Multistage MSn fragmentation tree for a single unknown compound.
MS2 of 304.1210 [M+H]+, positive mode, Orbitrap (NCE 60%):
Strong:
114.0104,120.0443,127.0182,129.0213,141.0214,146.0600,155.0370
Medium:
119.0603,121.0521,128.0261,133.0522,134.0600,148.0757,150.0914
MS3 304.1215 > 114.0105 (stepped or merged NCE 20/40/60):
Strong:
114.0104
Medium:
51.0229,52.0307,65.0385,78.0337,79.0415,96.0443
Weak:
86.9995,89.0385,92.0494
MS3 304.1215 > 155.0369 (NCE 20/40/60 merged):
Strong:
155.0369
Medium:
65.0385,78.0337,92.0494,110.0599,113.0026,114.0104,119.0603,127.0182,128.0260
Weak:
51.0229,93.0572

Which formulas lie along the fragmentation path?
C16H19ClN3O+ -(C11H14N2O)-> C5H5ClN+
C16H19ClN3O+ -(C9H11NO)-> C7H8ClN2+
- What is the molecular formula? C16H18ClN3O
- Annotation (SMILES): COc1ccccc1N1CCN(c2ccncc2Cl)CC1
